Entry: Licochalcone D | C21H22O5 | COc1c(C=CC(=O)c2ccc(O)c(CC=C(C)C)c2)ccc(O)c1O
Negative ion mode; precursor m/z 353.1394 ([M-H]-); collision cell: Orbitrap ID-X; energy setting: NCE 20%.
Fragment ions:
150.0317 (75, C8H6O3-), 191.0341 (30, C10H7O4-), 321.1131 (24, C20H17O4-), 338.1145 (252, C20H18O5-), 353.1377 (999, C21H21O5-)
